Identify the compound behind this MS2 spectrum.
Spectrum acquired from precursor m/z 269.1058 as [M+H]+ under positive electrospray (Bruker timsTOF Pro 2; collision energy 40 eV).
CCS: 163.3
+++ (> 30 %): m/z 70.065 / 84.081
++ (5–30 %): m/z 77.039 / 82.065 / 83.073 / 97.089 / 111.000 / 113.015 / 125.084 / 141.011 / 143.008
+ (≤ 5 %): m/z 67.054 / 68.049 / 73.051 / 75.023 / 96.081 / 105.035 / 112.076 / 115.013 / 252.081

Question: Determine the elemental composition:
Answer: C13H17ClN2O2
Question: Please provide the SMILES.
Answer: NCC1CCCN1C(=O)COc1ccccc1Cl
Question: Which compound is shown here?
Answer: 1-[2-(aminomethyl)pyrrolidin-1-yl]-2-(2-chlorophenoxy)ethan-1-one
